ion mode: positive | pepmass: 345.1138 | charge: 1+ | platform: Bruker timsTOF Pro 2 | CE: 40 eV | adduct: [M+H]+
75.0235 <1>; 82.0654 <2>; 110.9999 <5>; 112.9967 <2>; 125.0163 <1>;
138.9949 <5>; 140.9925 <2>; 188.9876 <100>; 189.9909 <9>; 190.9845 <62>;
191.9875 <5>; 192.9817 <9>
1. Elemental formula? C16H22Cl2N2O2
2. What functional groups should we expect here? amide, methoxy, tertiary amine, benzene ring, piperidine, aryl chloride
3. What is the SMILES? CNC(=O)CC1CCN(Cc2cc(Cl)c(OC)cc2Cl)CC1
